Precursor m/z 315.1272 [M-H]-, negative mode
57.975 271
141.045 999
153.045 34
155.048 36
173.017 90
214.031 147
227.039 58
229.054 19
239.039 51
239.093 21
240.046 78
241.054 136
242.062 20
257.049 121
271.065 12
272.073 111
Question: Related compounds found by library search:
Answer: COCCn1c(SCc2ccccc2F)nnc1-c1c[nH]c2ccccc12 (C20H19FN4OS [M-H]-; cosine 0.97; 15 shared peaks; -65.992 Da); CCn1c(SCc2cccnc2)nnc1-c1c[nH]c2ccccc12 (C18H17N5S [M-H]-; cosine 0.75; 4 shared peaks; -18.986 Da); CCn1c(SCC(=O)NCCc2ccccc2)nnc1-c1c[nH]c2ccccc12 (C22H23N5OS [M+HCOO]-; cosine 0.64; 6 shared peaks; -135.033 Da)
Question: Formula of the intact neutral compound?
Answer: C16H20N4OS
Question: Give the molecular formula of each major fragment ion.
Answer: 272.073 C13H12N4OS-; 257.049 C12H9N4OS-; 241.054 C12H9N4S-; 239.039 C12H7N4S-; 227.039 C11H7N4S-
Question: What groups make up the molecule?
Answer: methoxy; thioether; benzene ring; indole
Question: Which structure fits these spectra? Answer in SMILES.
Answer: COCCn1c(SC(C)C)nnc1-c1c[nH]c2ccccc12
Question: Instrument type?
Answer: Orbitrap ID-X
Question: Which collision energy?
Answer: NCE 60%
